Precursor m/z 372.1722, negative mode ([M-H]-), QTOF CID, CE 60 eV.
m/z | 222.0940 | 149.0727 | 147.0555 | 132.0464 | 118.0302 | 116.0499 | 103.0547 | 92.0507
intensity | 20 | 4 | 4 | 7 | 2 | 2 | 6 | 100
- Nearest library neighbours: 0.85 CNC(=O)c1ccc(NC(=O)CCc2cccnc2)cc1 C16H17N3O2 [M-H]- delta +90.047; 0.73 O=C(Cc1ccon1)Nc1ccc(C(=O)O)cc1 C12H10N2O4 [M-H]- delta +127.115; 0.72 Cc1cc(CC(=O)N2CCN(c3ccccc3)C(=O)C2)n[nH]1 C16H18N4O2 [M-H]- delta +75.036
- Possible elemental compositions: C23H23N3O2 (+1.2 ppm), C15H33ClFN3S2 (+1.7 ppm), C12H26ClF2N7O2 (-2.6 ppm), C13H29F2N5OS2 (+3.5 ppm), C13H29FN3O6P (+4.5 ppm); 69 CHNOPSFCl formulas within 10 ppm
- MolecularFormula: C23H23N3O2
- MS2 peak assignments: 222.0940 C15H12NO-; 149.0727 C8H9N2O-; 147.0555 C8H7N2O-; 132.0464 C8H6NO-; 103.0547 C8H7-; 92.0507 C6H6N-
- What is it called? (2R)-N,3-diphenyl-2-[3-(pyridin-2-yl)propanamido]propanamide
- In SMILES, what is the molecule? c1cccc(CC(NC(=O)CCc2ccccn2)C(=O)Nc2ccccc2)c1
